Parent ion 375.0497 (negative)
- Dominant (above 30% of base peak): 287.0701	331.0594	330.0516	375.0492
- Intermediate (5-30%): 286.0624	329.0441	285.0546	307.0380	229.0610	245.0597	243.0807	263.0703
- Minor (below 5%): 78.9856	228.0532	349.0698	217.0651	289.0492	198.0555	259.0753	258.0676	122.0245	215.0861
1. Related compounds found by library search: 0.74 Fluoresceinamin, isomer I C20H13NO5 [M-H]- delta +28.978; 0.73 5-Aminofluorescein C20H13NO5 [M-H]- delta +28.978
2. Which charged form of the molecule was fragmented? [M-H]-
3. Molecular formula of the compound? C21H12O7
4. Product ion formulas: 331.0594 C20H11O5-, 330.0516 C20H10O5-, 329.0441 C20H9O5-, 307.0380 C21H7O3-, 287.0701 C19H11O3-, 286.0624 C19H10O3-, 285.0546 C19H9O3-, 243.0807 C18H11O-
5. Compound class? 1-benzopyrans
6. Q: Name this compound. 5-Carboxyfluorescein
7. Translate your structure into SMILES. O=C(O)c1ccc2c(c1)C(=O)OC21c2ccc(O)cc2Oc2cc(O)ccc21
8. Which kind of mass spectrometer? Orbitrap ID-X
9. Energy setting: stepped or merged NCE 20/30/60
